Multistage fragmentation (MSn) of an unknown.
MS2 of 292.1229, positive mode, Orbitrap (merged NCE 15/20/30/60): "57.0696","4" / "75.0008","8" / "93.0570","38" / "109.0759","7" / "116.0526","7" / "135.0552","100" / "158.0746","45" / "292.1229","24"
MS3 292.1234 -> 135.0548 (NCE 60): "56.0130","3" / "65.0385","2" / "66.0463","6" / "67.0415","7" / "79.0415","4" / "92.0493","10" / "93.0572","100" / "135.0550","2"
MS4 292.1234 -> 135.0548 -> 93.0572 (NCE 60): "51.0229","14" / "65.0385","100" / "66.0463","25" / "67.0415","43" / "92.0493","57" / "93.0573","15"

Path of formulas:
C13H18N5OS+ -(C6H11N3S)-> C7H7N2O+ -(CNO)-> C6H7N+
Question: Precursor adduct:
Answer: [M+H]+
Question: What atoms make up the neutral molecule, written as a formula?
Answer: C13H17N5OS
Question: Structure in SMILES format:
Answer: CC(C)(C)c1nsc(NC(=O)NCc2cccnc2)n1
